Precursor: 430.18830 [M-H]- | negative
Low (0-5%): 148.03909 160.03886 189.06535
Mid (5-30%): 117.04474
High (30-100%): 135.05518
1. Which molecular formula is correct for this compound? C24H25N5O3
2. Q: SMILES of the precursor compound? N#Cc1ccc(CN2CCC(NC(=O)CC3NC(=O)c4ccccc4NC3=O)CC2)cc1
3. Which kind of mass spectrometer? Orbitrap ID-X
4. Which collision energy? NCE 30%
